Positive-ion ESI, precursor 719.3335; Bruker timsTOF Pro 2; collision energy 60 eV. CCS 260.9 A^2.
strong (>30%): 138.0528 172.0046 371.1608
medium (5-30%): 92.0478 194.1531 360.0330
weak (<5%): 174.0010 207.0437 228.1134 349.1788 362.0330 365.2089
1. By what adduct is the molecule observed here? [2M+Na]+
2. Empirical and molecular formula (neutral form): C15H28N2O5S
3. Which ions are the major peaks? 172.0046 C4H7NNaO3S+, 138.0528 C5H9NNaO2+, 92.0478 C4H7NNa+
4. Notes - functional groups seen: carboxylic acid, sulfonamide, pyrrolidine
5. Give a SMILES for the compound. CC(C)(C)C1OCCCC1CNS(=O)(=O)N1CCCC1C(=O)O
